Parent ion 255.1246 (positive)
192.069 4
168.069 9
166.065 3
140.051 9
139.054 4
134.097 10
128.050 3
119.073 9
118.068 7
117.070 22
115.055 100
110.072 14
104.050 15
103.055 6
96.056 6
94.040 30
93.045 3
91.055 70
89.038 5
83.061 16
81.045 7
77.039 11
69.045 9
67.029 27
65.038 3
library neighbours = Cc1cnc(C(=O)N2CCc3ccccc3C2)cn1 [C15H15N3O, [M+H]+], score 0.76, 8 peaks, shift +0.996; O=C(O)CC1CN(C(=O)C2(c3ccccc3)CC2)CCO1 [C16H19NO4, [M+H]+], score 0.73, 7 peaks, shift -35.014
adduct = [M+H]+
formula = C14H14N4O
diagnostic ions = 77.039 = phenyl
name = 3-amino-N-(1-phenylcyclopropyl)pyrazine-2-carboxamide
smiles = C1(NC(=O)c2nccnc2N)(c2ccccc2)CC1
instrument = Bruker timsTOF Pro 2
collision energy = 60 eV
ccs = 166.7
